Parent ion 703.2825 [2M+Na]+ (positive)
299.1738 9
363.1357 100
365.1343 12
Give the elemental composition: C16H24N2O4S. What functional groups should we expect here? amide; sulfone; pyridine. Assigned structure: CN(C(=O)CS(=O)(=O)Cc1ccn(C)c(=O)c1)C1CCCCC1. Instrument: Bruker timsTOF Pro 2. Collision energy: 20/40/60 eV combined. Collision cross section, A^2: 256.1.
